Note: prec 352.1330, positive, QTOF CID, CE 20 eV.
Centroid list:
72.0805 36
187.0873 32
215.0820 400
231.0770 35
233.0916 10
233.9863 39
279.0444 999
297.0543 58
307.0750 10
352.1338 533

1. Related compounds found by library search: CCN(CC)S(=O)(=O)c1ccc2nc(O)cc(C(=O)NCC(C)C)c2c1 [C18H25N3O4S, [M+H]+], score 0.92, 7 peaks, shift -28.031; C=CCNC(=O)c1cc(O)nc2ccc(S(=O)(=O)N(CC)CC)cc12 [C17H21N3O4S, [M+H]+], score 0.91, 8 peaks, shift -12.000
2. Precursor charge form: [M+H]+
3. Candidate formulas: C16H21N3O4S (+1.3 ppm), C9H21F3N5O4P (-7.4 ppm), C12H14F5N7 (+7.5 ppm), C16H18FN3O5 (+7.6 ppm); 75 CHNOPSFCl formulas within 10 ppm
4. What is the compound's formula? C16H21N3O4S
5. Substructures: amide; sulfonamide; benzene ring; pyridine
6. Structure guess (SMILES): CCNC(=O)c1cc(O)nc2ccc(S(=O)(=O)N(CC)CC)cc12
